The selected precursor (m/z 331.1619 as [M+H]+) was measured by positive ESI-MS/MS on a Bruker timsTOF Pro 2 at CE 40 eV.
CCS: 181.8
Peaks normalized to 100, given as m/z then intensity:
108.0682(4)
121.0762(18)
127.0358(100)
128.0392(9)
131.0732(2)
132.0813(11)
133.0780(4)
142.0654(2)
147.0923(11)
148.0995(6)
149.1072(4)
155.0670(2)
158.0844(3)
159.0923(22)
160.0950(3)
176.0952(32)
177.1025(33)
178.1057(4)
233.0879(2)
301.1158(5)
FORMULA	C19H20F2N2O
SMILES	CCC(Nc1ccc2c(c1)CCCC(=O)N2)c1cc(F)ccc1F
